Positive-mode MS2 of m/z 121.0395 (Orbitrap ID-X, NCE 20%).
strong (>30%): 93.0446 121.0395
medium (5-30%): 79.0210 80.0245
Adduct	[M+H-H2O]+
Candidate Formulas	C6H6N2O2 (-1.0 ppm)
Formula	C6H6N2O2
Class	Imidazoles
Groups	carboxylic acid; imidazole
Smiles	O=C(O)C=Cc1cnc[nH]1
Name	urocanic acid
